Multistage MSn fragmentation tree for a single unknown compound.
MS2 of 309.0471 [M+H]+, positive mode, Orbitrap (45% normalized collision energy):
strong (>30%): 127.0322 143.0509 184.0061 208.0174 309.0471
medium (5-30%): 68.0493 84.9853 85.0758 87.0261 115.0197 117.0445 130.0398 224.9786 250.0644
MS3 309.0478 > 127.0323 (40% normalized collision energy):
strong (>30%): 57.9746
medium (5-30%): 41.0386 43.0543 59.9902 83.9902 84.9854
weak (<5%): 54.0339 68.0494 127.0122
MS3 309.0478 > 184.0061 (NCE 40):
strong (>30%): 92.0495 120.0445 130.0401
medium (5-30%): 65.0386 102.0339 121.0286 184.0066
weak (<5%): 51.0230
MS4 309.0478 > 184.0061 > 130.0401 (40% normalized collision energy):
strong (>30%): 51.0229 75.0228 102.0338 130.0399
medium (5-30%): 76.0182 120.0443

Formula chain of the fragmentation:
C12H13N4O2S2+ -(C7H6N2O2S)-> C5H7N2S+
Molecular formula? C12H12N4O2S2. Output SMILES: c12ccccc1S(=O)(=O)N=C2Nc1nnc(CCC)s1.
